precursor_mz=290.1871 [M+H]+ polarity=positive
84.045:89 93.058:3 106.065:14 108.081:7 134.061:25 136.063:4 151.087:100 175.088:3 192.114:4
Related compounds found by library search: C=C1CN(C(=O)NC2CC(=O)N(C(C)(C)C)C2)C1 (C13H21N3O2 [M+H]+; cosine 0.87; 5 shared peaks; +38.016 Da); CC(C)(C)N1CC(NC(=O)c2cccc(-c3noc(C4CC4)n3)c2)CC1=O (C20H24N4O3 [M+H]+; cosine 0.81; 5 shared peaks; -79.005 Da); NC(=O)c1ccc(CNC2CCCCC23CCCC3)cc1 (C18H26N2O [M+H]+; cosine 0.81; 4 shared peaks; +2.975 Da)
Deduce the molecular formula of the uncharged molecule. C16H23N3O2
SMILES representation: CCc1cncc(C(=O)NC2CC(=O)N(C(C)(C)C)C2)c1
Instrument: Bruker timsTOF Pro 2
CE: 40 eV
CCS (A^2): 182.1
